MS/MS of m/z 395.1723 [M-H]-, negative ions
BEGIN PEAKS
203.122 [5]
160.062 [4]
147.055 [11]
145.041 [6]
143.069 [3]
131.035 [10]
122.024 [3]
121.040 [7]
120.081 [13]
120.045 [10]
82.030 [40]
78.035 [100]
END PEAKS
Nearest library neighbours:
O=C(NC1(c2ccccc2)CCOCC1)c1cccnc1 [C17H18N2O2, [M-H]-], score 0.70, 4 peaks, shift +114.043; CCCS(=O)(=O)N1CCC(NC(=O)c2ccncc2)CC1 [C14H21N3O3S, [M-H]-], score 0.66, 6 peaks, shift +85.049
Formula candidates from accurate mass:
C19H26F2N4OS (+0.1 ppm), C21H24N4O4 (-0.5 ppm), C16H27F3N4O2S (-2.8 ppm), C16H27ClF6N2 (+7.3 ppm); 99 CHNOPSFCl formulas within 10 ppm
Determine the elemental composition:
C21H24N4O4
Interpreted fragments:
203.122 C12H15N2O-, 82.030 C4H4NO-, 78.035 C5H4N-
To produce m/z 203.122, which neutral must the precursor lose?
C9H8N2O3
Give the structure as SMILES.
c1ccc(CC)c(NC(=O)CN2CCN(C(=O)c3ccc(C(=O)O)nc3)CC2)c1
Compound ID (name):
5-(4-{[(2-ethylphenyl)carbamoyl]methyl}piperazine-1-carbonyl)pyridine-2-carboxylic acid
Instrument:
Bruker timsTOF Pro 2
CE:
60 eV
Collision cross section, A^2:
210.5
